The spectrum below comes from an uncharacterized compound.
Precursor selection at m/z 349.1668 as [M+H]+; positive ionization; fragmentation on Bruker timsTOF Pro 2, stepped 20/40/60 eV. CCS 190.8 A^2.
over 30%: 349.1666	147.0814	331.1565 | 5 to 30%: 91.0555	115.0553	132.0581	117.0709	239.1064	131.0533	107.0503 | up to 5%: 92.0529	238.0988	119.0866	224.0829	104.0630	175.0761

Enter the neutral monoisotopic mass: 348.1586. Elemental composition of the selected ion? C20H21N4O2+. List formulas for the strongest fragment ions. 331.1565 C20H19N4O+, 147.0814 C10H11O+, 91.0555 C7H7+. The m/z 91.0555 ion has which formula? C7H7+. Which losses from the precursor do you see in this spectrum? H2O (water) to 331.1565. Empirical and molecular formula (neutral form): C20H20N4O2. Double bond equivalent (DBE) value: 13. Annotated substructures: amide, methoxy, benzene ring, pyridine, pyrazole. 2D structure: COc1cccc(C2(C(=O)Nc3ccn(Cc4ccncc4)n3)CC2)c1.
